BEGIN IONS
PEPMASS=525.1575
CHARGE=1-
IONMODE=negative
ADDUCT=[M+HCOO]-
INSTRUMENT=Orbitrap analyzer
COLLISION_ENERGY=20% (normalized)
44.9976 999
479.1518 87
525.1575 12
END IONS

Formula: C22H29ClN4O4S
Neutral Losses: CH2O2 (formic acid from the adduct) to 479.1518
Smiles: n1(-c2ccc(Cl)cc2)nc(C)c(S(=O)(=O)N2CCC(C(=O)NCC3CCCO3)CC2)c1C
Name: 1-{[1-(4-CHLOROPHENYL)-3,5-DIMETHYL-1H-PYRAZOL-4-YL]SULFONYL}-N-[(OXOLAN-2-YL)METHYL]PIPERIDINE-4-CARBOXAMIDE
